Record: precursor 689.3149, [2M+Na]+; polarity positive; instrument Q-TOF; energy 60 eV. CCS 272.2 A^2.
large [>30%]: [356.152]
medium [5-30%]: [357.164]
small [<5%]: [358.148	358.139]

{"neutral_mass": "333.1623", "formula": "C16H23N5OS"}
